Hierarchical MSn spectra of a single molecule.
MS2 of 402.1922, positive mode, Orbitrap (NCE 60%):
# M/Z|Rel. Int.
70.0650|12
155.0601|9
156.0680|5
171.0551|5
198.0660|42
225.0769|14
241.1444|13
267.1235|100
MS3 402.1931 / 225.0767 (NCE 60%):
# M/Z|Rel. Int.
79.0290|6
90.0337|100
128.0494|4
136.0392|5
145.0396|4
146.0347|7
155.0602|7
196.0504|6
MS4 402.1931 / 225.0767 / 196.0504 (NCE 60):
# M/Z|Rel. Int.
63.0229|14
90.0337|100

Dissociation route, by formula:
C23H24N5O2+, minus C11H15NO gives C12H9N4O+, minus CH3N gives C11H6N3O+
PRECURSOR_TYPE: [M+H]+. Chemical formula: C23H23N5O2. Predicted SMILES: CC(=O)c1cccc(NC(=O)Nc2cccc(-c3ccc(N4CCCC4)nn3)c2)c1. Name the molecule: 3-(3-ACETYLPHENYL)-1-{3-[6-(PYRROLIDIN-1-YL)PYRIDAZIN-3-YL]PHENYL}UREA.
